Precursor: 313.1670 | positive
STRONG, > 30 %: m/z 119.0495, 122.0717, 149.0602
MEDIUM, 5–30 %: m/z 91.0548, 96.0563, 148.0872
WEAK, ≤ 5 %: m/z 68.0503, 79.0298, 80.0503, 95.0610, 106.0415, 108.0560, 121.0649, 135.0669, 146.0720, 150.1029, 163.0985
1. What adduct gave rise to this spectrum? [M+H]+
2. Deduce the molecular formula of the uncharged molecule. C17H20N4O2
3. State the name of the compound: methyl 3-{[4-(pyrimidin-2-yl)piperazin-1-yl]methyl}benzoate
4. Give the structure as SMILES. COC(=O)c1cccc(CN2CCN(c3ncccn3)CC2)c1
5. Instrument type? Bruker timsTOF Pro 2
6. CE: 40 eV
7. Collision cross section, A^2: 180.5
